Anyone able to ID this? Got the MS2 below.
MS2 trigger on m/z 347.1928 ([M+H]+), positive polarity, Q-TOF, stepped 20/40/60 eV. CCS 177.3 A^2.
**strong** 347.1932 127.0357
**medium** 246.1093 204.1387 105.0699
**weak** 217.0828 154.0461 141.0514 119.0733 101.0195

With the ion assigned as [M+H]+, the free molecule has mass 347.1928 - 1.0073 = 346.1855.
Against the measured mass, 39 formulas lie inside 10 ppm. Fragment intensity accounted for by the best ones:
C20H24F2N2O -0.4 ppm, 100%
C15H30N4OS2 -1.7 ppm, 89%
C13H21F3N8 +4.0 ppm, 92%
C20H24F2N2O explains the most fragment signal, so it is taken as the formula (-0.4 ppm, 9 rings plus double bonds).
Peak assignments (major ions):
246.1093 C15H14F2N+, loss of C5H11NO
204.1387 C13H18NO+, loss of C7H7F2N
127.0357 C7H5F2+, loss of C13H20N2O
119.0733 C8H9N+, loss of C12H16F2NO
105.0699 C8H9+, loss of C12H16F2N2O
Cleaved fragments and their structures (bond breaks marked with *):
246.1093 *Cc1ccc(CNCc2ccc(F)cc2F)cc1
204.1387 *Cc1ccc(CN2CCC(O)CC2)cc1
127.0357 *Cc1ccc(F)cc1F
105.0699 *Cc1ccc(C*)cc1
The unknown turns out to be 1-{[4-({[(2,4-difluorophenyl)methyl]amino}methyl)phenyl]methyl}piperidin-4-ol; its formula is C20H24F2N2O and its SMILES is OC1CCN(Cc2ccc(CNCc3ccc(F)cc3F)cc2)CC1.
